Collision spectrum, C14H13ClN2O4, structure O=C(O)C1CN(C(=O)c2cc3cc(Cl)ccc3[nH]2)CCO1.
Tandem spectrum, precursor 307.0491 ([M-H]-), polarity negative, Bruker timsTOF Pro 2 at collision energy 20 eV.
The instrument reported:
87.0084 7 | 150.0115 10 | 194.0008 23 | 219.0329 60 | 237.0430 2
263.0591 17 | 307.0492 100
